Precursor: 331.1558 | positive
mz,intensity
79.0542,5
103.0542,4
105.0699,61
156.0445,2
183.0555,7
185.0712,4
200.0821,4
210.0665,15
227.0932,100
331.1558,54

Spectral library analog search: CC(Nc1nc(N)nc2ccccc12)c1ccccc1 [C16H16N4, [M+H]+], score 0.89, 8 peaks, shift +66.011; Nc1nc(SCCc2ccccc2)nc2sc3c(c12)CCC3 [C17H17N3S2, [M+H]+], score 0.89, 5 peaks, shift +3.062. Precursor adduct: [M+H]+. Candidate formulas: C20H18N4O (+1.4 ppm), C10H27N4O4PS (-1.6 ppm), C12H22F4N4S (-4.9 ppm); 27 CHNOPSFCl formulas within 5 ppm. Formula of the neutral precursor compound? C20H18N4O. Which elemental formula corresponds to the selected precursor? C20H19N4O+. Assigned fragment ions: 227.0932 C12H11N4O+; 210.0665 C12H8N3O+; 105.0699 C8H9+. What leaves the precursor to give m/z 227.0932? C8H8. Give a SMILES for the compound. CC(Nc1ncnc2[nH]c(-c3ccc(O)cc3)cc12)c1ccccc1. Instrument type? Orbitrap ID-X. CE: NCE 20/30/60 merged.
